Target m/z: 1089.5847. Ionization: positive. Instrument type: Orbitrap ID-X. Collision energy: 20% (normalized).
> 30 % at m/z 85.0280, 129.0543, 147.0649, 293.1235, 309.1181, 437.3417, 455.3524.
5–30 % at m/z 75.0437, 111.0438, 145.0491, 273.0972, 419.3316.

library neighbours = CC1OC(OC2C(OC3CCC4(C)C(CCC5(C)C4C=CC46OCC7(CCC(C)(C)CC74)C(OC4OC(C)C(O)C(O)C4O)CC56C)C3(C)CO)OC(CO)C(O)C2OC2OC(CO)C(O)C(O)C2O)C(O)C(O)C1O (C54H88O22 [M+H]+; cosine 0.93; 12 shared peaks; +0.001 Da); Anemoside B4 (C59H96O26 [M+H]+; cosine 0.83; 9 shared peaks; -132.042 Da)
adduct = [M+H]+
formula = C54H88O22
precursor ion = C54H89O22+
fragments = 437.3417 C30H45O2+; 147.0649 C6H11O4+; 129.0543 C6H9O3+
class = Prenol lipids / Terpene glycosides
groups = alcohol, glycoside
smiles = CC1OC(OC2C(CO)OC(OC3C(O)C(CO)OC(OC4CCC5(C)C(CCC6(C)C5C=CC57OCC8(CCC(C)(C)CC85)C(O)CC67C)C4(C)CO)C3OC3OC(C)C(O)C(O)C3O)C(O)C2O)C(O)C(O)C1O
